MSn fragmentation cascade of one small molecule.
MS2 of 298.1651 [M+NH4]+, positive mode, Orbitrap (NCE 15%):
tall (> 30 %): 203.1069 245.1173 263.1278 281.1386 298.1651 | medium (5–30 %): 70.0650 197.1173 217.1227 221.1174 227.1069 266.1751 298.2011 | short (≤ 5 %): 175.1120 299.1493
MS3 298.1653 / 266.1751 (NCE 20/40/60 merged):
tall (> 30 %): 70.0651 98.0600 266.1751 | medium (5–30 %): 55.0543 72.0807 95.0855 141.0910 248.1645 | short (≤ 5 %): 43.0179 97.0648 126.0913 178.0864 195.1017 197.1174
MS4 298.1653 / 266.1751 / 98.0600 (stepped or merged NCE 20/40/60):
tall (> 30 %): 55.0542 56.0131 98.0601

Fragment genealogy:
C15H24NO5+, minus O2 gives C15H24NO3+
Formula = C15H20O5
Class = Terpene lactones
Smiles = O1C(=O)C(=C)C2CCC(C)C3(CCC(=O)O3)C(C)(O)C12
Main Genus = Ambrosia
